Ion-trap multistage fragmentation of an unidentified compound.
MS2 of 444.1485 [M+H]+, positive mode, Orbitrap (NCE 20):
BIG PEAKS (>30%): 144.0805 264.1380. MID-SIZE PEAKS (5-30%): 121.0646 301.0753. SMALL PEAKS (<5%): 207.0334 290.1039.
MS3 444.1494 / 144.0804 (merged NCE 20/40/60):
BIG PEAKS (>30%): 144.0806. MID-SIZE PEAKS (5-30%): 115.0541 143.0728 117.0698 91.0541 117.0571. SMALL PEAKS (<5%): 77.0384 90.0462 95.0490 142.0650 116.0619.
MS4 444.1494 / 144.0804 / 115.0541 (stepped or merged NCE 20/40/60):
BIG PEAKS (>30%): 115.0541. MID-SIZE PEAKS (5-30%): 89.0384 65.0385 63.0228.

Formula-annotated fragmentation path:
C24H22N5O2S+, minus C14H12N4O2S gives C10H10N+, minus CH3N gives C9H7+
Q: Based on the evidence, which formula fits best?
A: C24H21N5O2S
Q: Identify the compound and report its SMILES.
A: COc1cccc(CSc2nc3nccnc3c(=O)n2CCc2c[nH]c3ccccc23)c1
Q: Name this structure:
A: 3-[2-(1H-INDOL-3-YL)ETHYL]-2-[(3-METHOXYBENZYL)SULFANYL]-4(3H)-PTERIDINONE
